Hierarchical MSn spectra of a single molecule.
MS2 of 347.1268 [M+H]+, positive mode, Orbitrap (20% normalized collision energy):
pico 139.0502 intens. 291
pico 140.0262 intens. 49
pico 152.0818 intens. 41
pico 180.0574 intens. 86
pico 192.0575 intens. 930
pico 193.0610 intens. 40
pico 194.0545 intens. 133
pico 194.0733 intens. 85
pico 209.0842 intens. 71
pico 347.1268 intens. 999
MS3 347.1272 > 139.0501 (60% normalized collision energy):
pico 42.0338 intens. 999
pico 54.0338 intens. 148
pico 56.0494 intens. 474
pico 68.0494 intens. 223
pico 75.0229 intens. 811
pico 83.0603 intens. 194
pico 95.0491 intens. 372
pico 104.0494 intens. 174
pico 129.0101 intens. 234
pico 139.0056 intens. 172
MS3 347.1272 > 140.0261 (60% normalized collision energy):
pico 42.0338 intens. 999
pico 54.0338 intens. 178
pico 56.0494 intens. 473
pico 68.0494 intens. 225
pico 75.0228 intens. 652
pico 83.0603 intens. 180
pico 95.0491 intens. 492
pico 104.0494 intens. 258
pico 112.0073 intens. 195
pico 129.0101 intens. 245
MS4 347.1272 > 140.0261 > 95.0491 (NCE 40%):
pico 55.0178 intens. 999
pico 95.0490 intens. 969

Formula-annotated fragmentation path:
C17H20ClN4O2+ -(C11H13ClN2)-> C6H7N2O2+
C17H20ClN4O2+ -(C10H13N3O2)-> C7H7ClN+
Formula: C17H19ClN4O2
Predicted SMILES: C(=O)(NCC1CCN(c2ccc(Cl)cc2)C1)c1ccnc(OC)n1
